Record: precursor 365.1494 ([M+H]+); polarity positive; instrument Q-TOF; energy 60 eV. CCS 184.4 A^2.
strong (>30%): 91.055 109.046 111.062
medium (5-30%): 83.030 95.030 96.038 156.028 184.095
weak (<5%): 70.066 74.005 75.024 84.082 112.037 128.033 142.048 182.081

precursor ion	C16H21F4N2O3+
formula	C16H20F4N2O3
smiles	CC1(C)CN(C(=O)NCc2ccc(CO)c(F)c2)CC(C(F)(F)F)O1
